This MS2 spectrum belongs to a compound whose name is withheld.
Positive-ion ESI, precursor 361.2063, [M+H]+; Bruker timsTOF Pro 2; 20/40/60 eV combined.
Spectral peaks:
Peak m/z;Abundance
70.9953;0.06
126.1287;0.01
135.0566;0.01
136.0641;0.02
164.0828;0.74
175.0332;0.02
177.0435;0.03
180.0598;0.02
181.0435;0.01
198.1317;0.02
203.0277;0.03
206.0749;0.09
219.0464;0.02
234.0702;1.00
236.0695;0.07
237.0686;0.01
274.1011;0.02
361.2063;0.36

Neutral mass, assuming [M+H]+: 361.2063 - 1.0073 = 360.1990 Da.
Formula: C19H28N4OS, +1.8 ppm, RDBE 8 (one of 45 candidates at 10 ppm).
So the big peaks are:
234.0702 C11H12N3OS+, loss of C8H17N
206.0749 C10H12N3S+, loss of C9H17NO
203.0277 C10H7N2OS+, loss of C9H22N2
Substructures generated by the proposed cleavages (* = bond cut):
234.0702 *Cc1csc(-c2c(C)c(C)nn(C)c2=O)n1
Conclusion: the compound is Cc1nn(C)c(=O)c(-c2nc(CN(CCC(C)C)C3CC3)cs2)c1C, formula C19H28N4OS.
